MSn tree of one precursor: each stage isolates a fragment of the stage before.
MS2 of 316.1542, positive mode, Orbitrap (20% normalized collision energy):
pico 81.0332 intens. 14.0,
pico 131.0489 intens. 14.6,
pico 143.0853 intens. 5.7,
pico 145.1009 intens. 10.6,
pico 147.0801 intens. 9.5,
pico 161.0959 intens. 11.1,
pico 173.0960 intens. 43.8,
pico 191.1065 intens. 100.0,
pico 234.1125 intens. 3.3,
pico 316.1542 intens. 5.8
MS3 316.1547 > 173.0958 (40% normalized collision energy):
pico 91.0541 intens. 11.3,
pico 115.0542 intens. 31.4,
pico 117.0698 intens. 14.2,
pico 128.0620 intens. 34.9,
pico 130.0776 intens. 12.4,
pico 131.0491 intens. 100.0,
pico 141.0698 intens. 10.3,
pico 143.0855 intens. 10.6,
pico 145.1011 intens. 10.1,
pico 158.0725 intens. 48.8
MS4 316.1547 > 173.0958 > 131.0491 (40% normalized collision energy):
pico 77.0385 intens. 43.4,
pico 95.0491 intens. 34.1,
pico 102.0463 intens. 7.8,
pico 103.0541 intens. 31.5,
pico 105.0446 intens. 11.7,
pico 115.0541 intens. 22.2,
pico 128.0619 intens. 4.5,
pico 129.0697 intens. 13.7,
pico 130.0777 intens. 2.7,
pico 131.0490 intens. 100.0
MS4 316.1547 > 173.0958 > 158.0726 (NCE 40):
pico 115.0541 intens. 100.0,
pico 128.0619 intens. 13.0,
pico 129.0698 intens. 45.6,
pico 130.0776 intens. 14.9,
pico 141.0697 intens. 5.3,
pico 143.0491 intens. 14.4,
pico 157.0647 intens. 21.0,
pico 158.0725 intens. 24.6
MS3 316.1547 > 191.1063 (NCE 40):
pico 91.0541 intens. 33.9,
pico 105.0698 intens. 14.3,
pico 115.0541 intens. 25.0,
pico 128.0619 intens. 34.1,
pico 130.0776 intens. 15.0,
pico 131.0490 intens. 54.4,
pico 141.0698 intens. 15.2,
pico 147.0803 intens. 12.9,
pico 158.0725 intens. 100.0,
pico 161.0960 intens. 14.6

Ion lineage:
C18H22NO4+ -(C6H9NO3)-> C12H13O+ -(C3H6)-> C9H7O+
C18H22NO4+ -(C6H9NO3)-> C12H13O+ -(CH3)-> C11H10O+
C18H22NO4+ -(C6H7NO2)-> C12H15O2+
{"adduct": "[M+H]+", "formula": "C18H21NO4", "smiles": "COc1ccccc1C1(C(=O)NCc2ccco2)CCOCC1"}
